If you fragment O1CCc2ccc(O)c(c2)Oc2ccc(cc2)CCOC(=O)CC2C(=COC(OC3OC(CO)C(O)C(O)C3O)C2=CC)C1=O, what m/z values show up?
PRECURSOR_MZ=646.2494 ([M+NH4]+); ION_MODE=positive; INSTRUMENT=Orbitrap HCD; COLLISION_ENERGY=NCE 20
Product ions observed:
239.1069 210
257.1173 999
265.1225 23
389.1387 352 C24H21O5+
403.1536 24 C25H23O5+
407.1491 172 C24H23O6+
431.1492 201 C26H23O6+
449.1594 780 C26H25O7+
